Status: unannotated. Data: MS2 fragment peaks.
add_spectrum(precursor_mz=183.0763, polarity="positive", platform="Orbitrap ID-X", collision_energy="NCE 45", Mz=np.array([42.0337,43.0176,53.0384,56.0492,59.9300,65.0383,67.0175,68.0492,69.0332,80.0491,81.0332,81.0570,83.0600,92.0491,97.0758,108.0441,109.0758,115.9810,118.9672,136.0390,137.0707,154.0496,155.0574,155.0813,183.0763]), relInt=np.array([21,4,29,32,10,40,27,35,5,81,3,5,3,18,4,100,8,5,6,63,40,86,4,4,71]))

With [M+H]+ as the ion type, we get M = 183.0763 - 1.0073 = 182.0690.
At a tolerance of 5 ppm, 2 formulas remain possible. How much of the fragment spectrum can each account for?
C6H12F2N2S +0.5 ppm, 35%
C8H10N2O3 -0.7 ppm, 97%
m/z 108.0441 fits C8H10N2O3 (as C6H6NO+) and rules out C6H12F2N2S.
Formula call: C8H10N2O3 | -0.7 ppm | RDBE 5
Consistent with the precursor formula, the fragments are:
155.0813 C7H11N2O2+, loss of carbon monoxide (CO)
137.0707 C7H9N2O+, loss of formic acid (or H2O + CO) (CH2O2)
136.0390 C7H6NO2+, loss of CH5NO
109.0758 C6H9N2+, loss of C2H2O3
108.0441 C6H6NO+, loss of C2H5NO2
The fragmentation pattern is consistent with c1(=O)c(C(=O)O)c(C)c(C)nn1C, formula C8H10N2O3.
